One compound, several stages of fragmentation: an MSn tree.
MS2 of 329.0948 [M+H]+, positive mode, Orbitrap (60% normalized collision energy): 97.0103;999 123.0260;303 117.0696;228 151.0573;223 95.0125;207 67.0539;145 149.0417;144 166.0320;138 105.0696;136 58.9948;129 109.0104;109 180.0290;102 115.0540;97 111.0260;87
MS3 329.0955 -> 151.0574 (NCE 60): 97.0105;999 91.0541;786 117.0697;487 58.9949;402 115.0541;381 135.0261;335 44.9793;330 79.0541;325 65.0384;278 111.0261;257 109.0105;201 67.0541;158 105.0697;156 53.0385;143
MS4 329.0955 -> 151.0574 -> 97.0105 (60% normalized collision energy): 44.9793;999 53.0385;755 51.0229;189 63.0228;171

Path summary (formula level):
C17H17N2O3S+ -(C8H6N2O3)-> C9H11S+ -(C4H6)-> C5H5S+
Q: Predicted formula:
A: C17H16N2O3S
Q: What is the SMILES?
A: O=C(c1cc(-c2ccco2)on1)N1CCC(c2cccs2)CC1
